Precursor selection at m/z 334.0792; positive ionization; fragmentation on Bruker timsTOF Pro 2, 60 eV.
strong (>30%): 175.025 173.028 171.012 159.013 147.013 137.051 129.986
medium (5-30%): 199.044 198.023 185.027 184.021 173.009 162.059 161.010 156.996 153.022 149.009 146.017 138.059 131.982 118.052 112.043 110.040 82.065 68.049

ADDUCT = [M+H]+
FORMULA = C13H17ClFN3O2S
FRAGMENTS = 173.028 C7H7ClFN2+; 171.012 C7H5ClFN2+; 129.986 C5H2ClFN+
SMILES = O=S1(=O)CCC(N2CCN(c3ncc(Cl)cc3F)CC2)C1
